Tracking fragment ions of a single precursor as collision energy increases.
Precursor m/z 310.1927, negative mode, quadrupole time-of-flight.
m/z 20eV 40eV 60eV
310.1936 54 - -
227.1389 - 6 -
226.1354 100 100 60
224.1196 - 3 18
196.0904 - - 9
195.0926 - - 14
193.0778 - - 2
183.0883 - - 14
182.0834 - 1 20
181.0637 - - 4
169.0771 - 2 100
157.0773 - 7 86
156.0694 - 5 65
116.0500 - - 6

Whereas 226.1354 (C14H16N3-) is the most intense fragment under gentle conditions, 169.0771 (C11H9N2-) prevails under harsh ones.
Q: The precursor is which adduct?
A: [M-H]-
Q: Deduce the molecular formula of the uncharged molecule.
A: C19H25N3O
Q: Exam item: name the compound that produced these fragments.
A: 3-methyl-1-[3-(4-phenyl-1H-imidazol-2-yl)piperidin-1-yl]butan-1-one
Q: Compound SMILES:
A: CC(C)CC(=O)N1CCCC(c2nc(-c3ccccc3)c[nH]2)C1
